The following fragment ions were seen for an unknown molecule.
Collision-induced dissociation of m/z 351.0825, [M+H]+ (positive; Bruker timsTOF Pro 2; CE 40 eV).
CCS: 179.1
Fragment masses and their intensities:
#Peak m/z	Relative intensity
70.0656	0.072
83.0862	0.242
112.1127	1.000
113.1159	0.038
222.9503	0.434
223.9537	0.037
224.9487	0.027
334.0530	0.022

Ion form [M+H]+; neutral M computed as 351.0825 - 1.0073 = 350.0752.
Allowing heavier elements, C15H19BrN4O fits at +2.9 ppm (RDBE 8).
Explained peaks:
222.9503 C8H4BrN2O+, loss of C7H16N2
112.1127 C7H14N+, loss of C8H6BrN3O
83.0862 C6H11+, loss of C9H9BrN4O
70.0656 C4H8N+, loss of C11H12BrN3O
Fragment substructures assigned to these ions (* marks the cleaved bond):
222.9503 *C(=O)c1n[nH]c2ccc(Br)cc12
112.1127 *C1CCNCC1(C)C
70.0656 *NCC(*)(C)C
The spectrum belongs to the C15H19BrN4O compound CC1(C)CNCCC1NC(=O)c1n[nH]c2ccc(Br)cc12.
